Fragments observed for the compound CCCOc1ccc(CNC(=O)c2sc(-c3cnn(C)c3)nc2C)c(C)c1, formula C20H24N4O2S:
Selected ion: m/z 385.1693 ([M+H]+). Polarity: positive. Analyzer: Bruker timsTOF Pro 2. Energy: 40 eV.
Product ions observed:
121.065 100 C8H9O+; 125.017 6 C5H5N2S+; 163.112 11 C11H15O+; 180.060 32 C8H10N3S+; 206.039 19 C9H8N3OS+; 223.066 61 C9H11N4OS+; 235.066 11 C10H11N4OS+; 385.171 10 C20H25N4O2S+
CCS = 207.2
